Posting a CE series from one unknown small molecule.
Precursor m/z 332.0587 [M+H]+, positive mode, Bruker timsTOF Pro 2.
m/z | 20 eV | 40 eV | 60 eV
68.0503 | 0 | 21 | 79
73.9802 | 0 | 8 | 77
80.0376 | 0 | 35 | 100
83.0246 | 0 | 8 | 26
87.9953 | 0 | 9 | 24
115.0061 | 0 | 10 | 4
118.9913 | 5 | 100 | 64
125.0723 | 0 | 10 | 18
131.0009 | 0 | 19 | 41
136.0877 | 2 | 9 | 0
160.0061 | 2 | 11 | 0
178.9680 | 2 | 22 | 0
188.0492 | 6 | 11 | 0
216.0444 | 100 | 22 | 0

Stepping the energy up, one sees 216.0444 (C7H10N3O3S+) lose its lead to 80.0376 (C4H4N2+).
FORMULA: C11H14ClN5O3S
SMILES: Cc1noc(C2CCN(S(=O)(=O)c3c(Cl)cnn3C)C2)n1
